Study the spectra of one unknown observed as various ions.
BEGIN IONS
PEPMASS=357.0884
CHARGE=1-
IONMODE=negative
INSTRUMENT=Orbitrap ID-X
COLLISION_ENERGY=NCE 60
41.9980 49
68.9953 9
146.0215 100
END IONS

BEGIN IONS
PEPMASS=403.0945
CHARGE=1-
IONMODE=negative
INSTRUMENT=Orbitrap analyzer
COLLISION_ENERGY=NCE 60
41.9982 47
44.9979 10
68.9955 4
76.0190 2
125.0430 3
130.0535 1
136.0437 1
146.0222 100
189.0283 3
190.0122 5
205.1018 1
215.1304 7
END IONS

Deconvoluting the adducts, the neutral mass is 358.0957 from 357.0884 as [M-H]-; 358.0963 from 403.0945 as [M+HCOO]-.
{"formula": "C16H17F3N2O2S", "fragments": "from the [M-H]- precursor, 68.9953 CF3-, 41.9980 CNO-", "smiles": "O=C(NCCC(CCO)c1cccs1)c1ccc(C(F)(F)F)nc1"}
